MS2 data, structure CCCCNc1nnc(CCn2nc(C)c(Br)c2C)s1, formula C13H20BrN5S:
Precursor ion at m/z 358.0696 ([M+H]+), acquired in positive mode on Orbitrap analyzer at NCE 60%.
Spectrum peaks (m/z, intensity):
128.0275 100 C4H6N3S+
184.0904 72 C8H14N3S+
75.0008 31
57.0696 17 C4H9+
111.0009 12 C4H3N2S+
86.0056 5
73.0103 5
43.0289 4
